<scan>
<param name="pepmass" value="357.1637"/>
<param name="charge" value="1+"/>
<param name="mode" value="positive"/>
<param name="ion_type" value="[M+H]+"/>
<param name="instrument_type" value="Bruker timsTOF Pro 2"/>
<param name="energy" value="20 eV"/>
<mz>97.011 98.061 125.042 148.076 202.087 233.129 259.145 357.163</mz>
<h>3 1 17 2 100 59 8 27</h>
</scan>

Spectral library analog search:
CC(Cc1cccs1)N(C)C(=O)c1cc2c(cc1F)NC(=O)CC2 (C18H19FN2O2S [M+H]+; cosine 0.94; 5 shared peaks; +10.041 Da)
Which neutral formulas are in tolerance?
C15H27F3N2S2 (-1.0 ppm), C20H24N2O2S (+1.6 ppm), C17H28N2O2S2 (-7.9 ppm); 72 CHNOPSFCl formulas within 10 ppm
State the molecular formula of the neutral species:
C20H24N2O2S
Exercise: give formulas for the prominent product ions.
233.129 C13H17N2O2+, 202.087 C12H12NO2+, 125.042 C7H9S+
Suggested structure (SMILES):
c1sccc1CC(C)N(C)C(=O)c1ccc(CN2CCCC2=O)cc1
